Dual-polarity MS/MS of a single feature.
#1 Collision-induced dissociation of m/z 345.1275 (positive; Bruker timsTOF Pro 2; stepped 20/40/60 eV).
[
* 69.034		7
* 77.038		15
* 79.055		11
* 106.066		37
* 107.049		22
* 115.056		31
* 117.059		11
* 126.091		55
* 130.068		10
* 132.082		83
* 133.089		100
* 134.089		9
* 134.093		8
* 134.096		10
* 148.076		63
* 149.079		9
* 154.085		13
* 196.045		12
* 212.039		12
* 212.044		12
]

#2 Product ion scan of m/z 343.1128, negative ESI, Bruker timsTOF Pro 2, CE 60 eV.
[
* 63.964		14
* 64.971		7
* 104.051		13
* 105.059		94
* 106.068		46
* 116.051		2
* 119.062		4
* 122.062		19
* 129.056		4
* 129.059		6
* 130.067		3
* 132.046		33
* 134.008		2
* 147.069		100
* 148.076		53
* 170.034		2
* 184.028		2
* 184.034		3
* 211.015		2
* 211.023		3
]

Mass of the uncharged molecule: 344.1202 from 345.1275 as [M+H]+; 344.1201 from 343.1128 as [M-H]-.
- What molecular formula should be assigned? C18H20N2O3S
- Fragmentation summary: from the [M+H]+ precursor, 148.076 C9H10NO+, 133.089 C9H11N+, 132.082 C9H10N+, 106.066 C7H8N+, 77.038 C6H5+
- Inferred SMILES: CC(=O)Nc1cc(S(=O)(=O)NC2CC2c2ccccc2)ccc1C
